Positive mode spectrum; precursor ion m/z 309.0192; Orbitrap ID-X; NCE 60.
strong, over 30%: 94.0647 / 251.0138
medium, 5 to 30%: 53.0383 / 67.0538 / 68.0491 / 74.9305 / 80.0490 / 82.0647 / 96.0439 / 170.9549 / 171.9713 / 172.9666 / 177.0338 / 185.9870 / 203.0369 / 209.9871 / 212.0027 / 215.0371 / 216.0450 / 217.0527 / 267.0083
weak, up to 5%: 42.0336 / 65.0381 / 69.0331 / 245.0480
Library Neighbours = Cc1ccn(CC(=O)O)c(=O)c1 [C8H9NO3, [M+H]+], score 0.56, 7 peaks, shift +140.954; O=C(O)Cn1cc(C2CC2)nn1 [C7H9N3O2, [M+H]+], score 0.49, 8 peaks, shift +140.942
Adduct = [M+H]+
Neutral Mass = 308.0119
Candidate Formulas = C14H10Cl2N2O2 (0.0 ppm), C9H6F6O5 (-0.1 ppm), C9H10Cl2F4N2O (+4.2 ppm); 46 CHNOPSFCl formulas within 5 ppm
Formula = C14H10Cl2N2O2
Fragments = 267.0083 C12H9Cl2N2O+, 251.0138 C12H9Cl2N2+, 245.0480 C13H10ClN2O+, 217.0527 C12H10ClN2+, 216.0450 C12H9ClN2+, 215.0371 C12H8ClN2+
Smiles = Cc1cc(=O)oc2c1c(C)nn2-c1cc(Cl)ccc1Cl
